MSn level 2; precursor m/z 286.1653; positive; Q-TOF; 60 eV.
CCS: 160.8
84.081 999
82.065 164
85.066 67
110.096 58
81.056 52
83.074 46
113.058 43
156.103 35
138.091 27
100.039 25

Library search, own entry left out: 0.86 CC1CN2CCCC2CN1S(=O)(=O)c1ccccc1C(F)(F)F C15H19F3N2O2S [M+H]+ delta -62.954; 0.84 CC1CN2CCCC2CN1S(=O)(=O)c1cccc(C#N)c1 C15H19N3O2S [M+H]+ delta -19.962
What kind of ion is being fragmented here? [M+H]+
Which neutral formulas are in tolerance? C14H23NO5 (+1.4 ppm), C15H19N5O (-3.3 ppm), C9H24ClN5O3 (+4.4 ppm), C8H24N5O4P (+5.0 ppm), C15H24FNOS (+6.2 ppm); 14 CHNOPSFCl formulas within 10 ppm
Formula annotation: C14H23NO5
Parent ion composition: C14H24NO5+
Identify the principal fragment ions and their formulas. 110.096 C7H12N+, 85.066 C5H9O+, 84.081 C5H10N+, 82.065 C5H8N+, 81.056 C5H7N+
Proposed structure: CC(OCC1CCCO1)C(=O)N1CCCC1(C)C(=O)O
Compound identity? 2-methyl-1-{2-[(oxolan-2-yl)methoxy]propanoyl}pyrrolidine-2-carboxylic acid
